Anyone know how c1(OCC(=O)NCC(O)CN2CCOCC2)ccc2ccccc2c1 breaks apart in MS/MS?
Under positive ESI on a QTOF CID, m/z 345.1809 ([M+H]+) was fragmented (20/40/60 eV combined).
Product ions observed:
m/e: 345.1813, 126.0916, 157.0653, 115.0632, 100.0759, 258.1123, 129.0701, 127.0544, 327.1706, 98.0969, 128.0620, 185.0601, 114.0914, 96.0809, 144.1021
Rel. Int.: 100, 53, 23, 21, 20, 18, 12, 8, 8, 6, 4, 3, 3, 2, 2
assignment: C19H25N2O4+, C7H12NO+, C11H9O+, C5H9NO2+, C5H10NO+, C15H16NO3+, C10H9+, C10H7+, C19H23N2O3+, C6H12N+, C10H8+, C12H9O2+, C6H12NO+, C6H10N+, C7H14NO2+
Ion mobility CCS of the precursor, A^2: 180.9
